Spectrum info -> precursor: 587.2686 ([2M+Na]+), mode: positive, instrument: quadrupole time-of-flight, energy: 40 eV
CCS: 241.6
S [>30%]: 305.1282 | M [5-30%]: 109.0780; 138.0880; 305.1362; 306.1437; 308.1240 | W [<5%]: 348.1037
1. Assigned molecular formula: C14H22N2O2S
2. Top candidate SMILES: CCC(NC(=O)N1CC(C)OC(C)C1)c1cccs1
